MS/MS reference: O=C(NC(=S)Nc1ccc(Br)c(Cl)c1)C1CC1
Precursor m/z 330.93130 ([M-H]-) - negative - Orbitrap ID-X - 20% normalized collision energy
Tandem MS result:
57.97510:387[CNS-] 84.04488:999[C4H6NO-] 203.92119:158[C6H4BrClN-] 228.91640:150 245.87772:188[C7H2BrClNS-] 271.94740:711 330.93043:120[C11H9BrClN2OS-]
